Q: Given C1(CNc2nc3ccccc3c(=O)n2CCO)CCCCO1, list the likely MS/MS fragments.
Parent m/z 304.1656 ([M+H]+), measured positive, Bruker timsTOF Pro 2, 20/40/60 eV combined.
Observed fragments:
DOMINANT, 30-100%: 304.1665 [C16H22N3O3+] / 189.0665 [C10H9N2O2+] / 146.0242. INTERMEDIATE, 5-30%: 90.0340. MINOR, 0-5%: 194.1297 / 145.0401 [C8H5N2O+] / 118.0293 / 116.1073 [C6H14NO+] / 96.0810 [C6H10N+].
CCS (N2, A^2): 175.1
